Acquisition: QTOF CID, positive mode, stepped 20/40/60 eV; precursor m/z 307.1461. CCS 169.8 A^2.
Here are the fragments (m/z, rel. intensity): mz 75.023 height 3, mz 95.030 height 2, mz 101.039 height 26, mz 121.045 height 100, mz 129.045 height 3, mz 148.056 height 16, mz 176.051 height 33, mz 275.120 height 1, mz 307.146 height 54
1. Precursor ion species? [M+H]+
2. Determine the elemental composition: C16H19FN2O3
3. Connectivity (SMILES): COCC1CN(Cc2coc(-c3ccc(F)cc3)n2)CCO1
